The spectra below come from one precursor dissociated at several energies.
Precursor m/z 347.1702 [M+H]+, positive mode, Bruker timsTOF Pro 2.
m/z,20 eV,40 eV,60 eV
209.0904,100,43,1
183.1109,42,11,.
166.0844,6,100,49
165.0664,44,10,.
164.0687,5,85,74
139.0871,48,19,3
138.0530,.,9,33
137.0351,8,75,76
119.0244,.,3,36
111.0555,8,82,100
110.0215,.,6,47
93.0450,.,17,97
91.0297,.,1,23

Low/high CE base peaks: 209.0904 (C8H12F3N2O+) / 111.0555 (C5H7N2O+).
1. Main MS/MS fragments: 209.0904 C8H12F3N2O+; 183.1109 C7H14F3N2+; 166.0844 C7H11F3N+; 165.0664 C8H9N2O2+; 164.0687 C7H9F3N+; 139.0871 C7H11N2O+; 138.0530 C5H7F3N+; 137.0351 C6H5N2O2+
2. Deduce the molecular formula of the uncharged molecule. C15H21F3N4O2
3. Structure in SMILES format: O(CC)c1ncccc1NC(=O)NCC1CCN(CC(F)(F)F)C1
4. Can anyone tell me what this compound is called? 1-(2-ethoxypyridin-3-yl)-3-{[1-(2,2,2-trifluoroethyl)pyrrolidin-3-yl]methyl}urea
